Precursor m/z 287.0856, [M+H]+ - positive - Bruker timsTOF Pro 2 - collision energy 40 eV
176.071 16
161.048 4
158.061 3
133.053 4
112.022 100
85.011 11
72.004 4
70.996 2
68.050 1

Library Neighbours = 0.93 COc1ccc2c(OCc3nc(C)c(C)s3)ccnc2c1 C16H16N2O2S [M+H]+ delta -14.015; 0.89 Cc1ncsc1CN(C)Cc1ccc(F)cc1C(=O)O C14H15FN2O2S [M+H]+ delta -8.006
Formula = C15H14N2O2S
Smiles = COc1ccc2c(OCc3ncc(C)s3)ccnc2c1
